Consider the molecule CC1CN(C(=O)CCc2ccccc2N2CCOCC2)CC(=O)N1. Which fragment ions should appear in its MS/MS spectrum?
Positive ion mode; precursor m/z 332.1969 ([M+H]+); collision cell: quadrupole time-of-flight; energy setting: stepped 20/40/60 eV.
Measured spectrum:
91.0544;0.06
117.0575;0.06
118.0652;0.12
120.0811;0.05
130.0654;0.06
131.0732;0.08
132.0810;0.09
144.0811;0.15
146.0967;0.16
148.1125;0.09
174.0917;0.14
176.1073;0.35
190.0864;0.05
190.1233;0.06
218.1181;0.38
332.1978;1.00
CCS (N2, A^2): 179.6
